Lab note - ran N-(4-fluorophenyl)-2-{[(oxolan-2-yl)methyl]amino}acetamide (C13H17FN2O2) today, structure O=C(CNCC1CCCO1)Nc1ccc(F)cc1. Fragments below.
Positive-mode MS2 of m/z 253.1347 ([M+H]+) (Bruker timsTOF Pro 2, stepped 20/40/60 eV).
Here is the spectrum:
strong (>30%): 70.065 [C4H8N+] 114.092 [C6H12NO+]
medium (5-30%): 85.065 [C5H9O+] 253.135 [C13H18FN2O2+]
weak (<5%): 67.054 [C5H7+] 80.050 [C5H6N+] 83.049 [C5H7O+] 96.081 [C6H10N+] 112.056 [C6H7FN+] 124.056 [C7H7FN+]
CCS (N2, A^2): 161.7
